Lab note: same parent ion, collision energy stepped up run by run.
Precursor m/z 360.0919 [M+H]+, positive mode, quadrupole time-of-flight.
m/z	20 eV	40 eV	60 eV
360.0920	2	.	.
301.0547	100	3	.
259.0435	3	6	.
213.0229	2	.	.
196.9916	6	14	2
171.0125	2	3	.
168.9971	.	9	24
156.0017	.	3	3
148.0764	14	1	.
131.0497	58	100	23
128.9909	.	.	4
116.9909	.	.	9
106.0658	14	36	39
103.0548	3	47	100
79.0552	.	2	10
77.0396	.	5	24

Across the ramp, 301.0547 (C16H11ClFN2O+) is the base peak at the low end and 103.0548 (C8H7+) at the high end.
Question: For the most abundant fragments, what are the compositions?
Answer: 301.0547 C16H11ClFN2O+; 196.9916 C8H3ClFN2O+; 168.9971 C7H3ClFN2+; 131.0497 C9H7O+; 103.0548 C8H7+
Question: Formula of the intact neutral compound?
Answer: C18H15ClFN3O2
Question: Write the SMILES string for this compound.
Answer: CC(=O)NC(Cc1nc(-c2ccc(F)cc2Cl)no1)c1ccccc1
